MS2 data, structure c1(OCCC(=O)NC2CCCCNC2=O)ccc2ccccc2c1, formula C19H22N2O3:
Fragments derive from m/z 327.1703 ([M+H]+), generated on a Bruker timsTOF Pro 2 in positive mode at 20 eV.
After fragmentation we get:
s (over 30%): m/z 129.103 [C6H13N2O+]
m (5 to 30%): m/z 327.171 [C19H23N2O3+] 309.162 [C19H21N2O2+] 199.076 [C13H11O2+] 183.114 [C9H15N2O2+] 84.081 [C5H10N+]
w (up to 5%): m/z 165.102 [C9H13N2O+] 157.065 [C11H9O+]
